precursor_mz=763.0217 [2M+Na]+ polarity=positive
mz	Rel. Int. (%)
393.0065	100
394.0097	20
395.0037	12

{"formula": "C14H9F3N4OS2", "instrument": "Bruker timsTOF Pro 2", "collision_energy": "20 eV", "ccs": "242.9"}
